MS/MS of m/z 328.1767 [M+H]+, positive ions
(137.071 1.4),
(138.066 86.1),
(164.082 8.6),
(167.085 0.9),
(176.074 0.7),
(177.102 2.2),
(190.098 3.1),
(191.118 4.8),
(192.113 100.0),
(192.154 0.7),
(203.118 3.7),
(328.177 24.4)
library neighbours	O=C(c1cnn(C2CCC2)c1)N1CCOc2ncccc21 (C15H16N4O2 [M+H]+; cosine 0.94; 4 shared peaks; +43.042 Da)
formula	C17H21N5O2
fragments	203.118 C12H15N2O+; 192.113 C10H14N3O+; 191.118 C11H15N2O+; 190.098 C10H12N3O+; 164.082 C8H10N3O+; 138.066 C6H8N3O+
smiles	COc1cnc(N2CCC(COc3ccc(C4CC4)nn3)C2)nc1
instrument	Orbitrap ID-X
collision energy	NCE 30%
